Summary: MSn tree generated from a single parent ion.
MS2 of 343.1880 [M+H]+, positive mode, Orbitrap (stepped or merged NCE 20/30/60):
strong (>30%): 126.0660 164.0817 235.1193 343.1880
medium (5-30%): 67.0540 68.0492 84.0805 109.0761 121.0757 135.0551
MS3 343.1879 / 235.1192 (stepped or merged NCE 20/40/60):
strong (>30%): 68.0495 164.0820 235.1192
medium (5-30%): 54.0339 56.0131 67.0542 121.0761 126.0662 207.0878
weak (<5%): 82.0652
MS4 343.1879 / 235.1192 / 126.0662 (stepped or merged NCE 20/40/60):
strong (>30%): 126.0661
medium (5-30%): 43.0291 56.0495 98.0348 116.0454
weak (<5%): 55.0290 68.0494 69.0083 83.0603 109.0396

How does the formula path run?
C17H23N6O2+, minus C6H8N2 gives C11H15N4O2+, minus C6H7NO gives C5H8N3O+
{"formula": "C17H22N6O2", "smiles": "O=C(NCc1ccncc1)N1CCC(n2nc(C3CC3)[nH]c2=O)CC1"}
